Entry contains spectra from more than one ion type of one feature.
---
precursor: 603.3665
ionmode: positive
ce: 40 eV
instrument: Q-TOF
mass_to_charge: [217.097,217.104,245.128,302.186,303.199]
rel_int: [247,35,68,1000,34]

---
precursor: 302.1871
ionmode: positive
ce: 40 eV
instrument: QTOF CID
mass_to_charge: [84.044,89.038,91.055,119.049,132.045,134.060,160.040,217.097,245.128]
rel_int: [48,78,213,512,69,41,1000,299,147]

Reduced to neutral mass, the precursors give 301.1796 from 603.3665 as [2M+H]+; 301.1798 from 302.1871 as [M+H]+.
{"formula": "C17H23N3O2", "fragments": "from the [2M+H]+ precursor, 302.186 C17H24N3O2+, 245.128 C14H17N2O2+, 217.097 C12H13N2O2+", "name": "N-{[3-(piperidine-1-carbonyl)phenyl]methyl}azetidine-1-carboxamide", "smiles": "O=C(NCc1cccc(C(=O)N2CCCCC2)c1)N1CCC1"}
